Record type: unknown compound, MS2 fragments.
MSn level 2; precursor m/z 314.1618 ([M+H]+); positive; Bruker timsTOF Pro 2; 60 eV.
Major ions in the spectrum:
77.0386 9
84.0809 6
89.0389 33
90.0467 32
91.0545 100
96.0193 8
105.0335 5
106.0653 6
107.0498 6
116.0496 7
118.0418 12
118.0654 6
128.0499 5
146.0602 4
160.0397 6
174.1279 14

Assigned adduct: [M+H]+. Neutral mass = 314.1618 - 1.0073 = 313.1545 Da.
Candidates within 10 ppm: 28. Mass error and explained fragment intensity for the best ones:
C13H20FN5O3 -1.6 ppm, 96%
C16H19N5O2 +2.1 ppm, 100%
C14H24N3O3P -3.2 ppm, 96%
C13H23N5O2S -8.7 ppm, 96%
Fragment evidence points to C16H19N5O2; deviation +2.1 ppm, 10 rings plus double bonds.
Breaking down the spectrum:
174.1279 C12H16N+, loss of C4H4N4O2
118.0654 C8H8N+, loss of C8H12N4O2
116.0496 C8H6N+, loss of C8H14N4O2
106.0653 C7H8N+, loss of C9H12N4O2
96.0193 C3H2N3O+, loss of C13H18N2O
91.0545 C7H7+, loss of C9H13N5O2; benzyl/tropylium
90.0467 C7H6+, loss of C9H14N5O2
89.0389 C7H5+, loss of C9H15N5O2
77.0386 C6H5+, loss of C10H15N5O2; phenyl
Note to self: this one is C(=O)(c1ccc(CNC(=O)c2c[nH]nn2)cc1)N1CCCCC1, C16H19N5O2.
